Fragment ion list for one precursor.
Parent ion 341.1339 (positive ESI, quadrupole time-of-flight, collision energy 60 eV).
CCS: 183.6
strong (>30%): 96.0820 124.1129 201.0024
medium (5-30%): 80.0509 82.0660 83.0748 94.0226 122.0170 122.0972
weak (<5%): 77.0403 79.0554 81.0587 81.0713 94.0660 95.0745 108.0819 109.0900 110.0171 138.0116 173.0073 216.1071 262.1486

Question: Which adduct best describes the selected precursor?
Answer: [M+H]+
Question: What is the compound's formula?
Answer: C16H21FN2O3S
Question: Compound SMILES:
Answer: CS(=O)(=O)c1ccc(F)c(C(=O)NC2CCN3CCCCC23)c1
